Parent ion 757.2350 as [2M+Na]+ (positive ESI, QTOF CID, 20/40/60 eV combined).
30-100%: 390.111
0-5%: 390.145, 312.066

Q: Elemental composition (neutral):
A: C21H18FNO4
Q: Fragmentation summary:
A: 390.111 C21H18FNNaO4+
Q: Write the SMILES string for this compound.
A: COCCN1C(=O)c2oc3ccc(C)cc3c(=O)c2C1c1ccc(F)cc1
